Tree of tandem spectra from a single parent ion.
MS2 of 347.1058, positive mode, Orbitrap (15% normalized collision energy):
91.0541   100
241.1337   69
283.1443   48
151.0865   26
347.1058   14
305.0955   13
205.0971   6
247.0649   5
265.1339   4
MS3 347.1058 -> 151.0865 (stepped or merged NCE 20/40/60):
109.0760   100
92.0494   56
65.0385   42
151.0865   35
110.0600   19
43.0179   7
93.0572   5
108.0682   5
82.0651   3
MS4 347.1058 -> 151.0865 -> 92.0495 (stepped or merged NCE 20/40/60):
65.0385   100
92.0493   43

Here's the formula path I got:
C17H19N2O4S+ -(C9H8O3S)-> C8H11N2O+ -(C2H5NO)-> C6H6N+
Which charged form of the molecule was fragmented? [M+H]+. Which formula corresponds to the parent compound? C17H18N2O4S. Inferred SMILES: N(C(=O)CS(=O)(=O)Cc1ccccc1)c1cccc(NC(C)=O)c1.
